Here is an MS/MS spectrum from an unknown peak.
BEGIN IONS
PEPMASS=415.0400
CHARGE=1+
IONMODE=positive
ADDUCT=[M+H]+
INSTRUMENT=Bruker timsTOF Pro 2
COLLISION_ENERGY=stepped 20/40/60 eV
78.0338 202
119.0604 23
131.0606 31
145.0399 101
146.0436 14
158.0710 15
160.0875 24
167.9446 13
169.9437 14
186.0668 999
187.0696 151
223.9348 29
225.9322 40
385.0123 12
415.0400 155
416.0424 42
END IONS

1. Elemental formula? C18H15BrN4O3
2. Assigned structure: COC(=O)c1cc(Br)ccc1NC(=O)c1cnn(-c2ccccn2)c1C
